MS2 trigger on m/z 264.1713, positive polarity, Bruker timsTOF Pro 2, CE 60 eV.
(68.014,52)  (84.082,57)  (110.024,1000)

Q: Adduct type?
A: [M+H]+
Q: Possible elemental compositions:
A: C7H21N9S (-0.1 ppm), C11H22FN3O3 (-1.9 ppm), C14H21N3O2 (+2.5 ppm), C13H26ClNO2 (-4.5 ppm), C7H18FN9O (+8.3 ppm); 7 CHNOPSFCl formulas within 10 ppm
Q: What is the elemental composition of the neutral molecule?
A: C14H21N3O2
Q: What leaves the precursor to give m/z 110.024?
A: C9H18N2
Q: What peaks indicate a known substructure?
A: 84.082 = tetrahydropyridinium (piperidine type)
Q: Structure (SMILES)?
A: Cc1ocnc1C(=O)N1CCCC(N2CCCC2)C1
